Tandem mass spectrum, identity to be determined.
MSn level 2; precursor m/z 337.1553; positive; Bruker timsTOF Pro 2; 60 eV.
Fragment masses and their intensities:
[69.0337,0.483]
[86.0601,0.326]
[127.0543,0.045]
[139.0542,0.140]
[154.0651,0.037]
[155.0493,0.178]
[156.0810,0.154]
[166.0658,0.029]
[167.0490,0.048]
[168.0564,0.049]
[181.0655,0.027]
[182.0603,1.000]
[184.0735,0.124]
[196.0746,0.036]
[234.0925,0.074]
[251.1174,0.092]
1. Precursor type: [M+H]+
2. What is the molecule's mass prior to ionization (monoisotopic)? 336.1474
3. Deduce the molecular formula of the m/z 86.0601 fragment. C4H8NO+
4. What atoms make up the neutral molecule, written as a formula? C20H20N2O3
5. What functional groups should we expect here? amide, benzene ring, furan
6. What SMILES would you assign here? O=C(CCCNC(=O)C1CC1)Nc1ccc2c(c1)oc1ccccc12
